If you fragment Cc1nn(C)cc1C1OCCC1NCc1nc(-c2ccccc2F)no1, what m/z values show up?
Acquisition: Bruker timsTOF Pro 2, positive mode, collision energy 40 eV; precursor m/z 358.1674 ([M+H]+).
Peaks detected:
strong (>30%): 109.076 123.092 164.119 176.119
medium (5-30%): 98.060 135.092 137.071 147.092 148.091 149.102 165.103 194.129
CCS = 173.5
